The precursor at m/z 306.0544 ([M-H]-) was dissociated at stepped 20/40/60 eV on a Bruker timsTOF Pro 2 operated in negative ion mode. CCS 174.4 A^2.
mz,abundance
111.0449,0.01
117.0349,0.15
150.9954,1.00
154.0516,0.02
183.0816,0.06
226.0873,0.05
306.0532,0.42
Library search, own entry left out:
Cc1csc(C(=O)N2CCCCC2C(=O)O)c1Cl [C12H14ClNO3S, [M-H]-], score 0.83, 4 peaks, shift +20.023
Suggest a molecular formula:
C15H14ClNO4
Major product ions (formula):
226.0873 C14H12NO2-, 150.9954 C8H4ClO-, 117.0349 C8H5O-
Structural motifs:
carboxylic acid, amide, benzene ring, furan, aryl chloride
Tentative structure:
CC(NC(=O)c1oc2ccccc2c1Cl)(C(=O)O)C1CC1
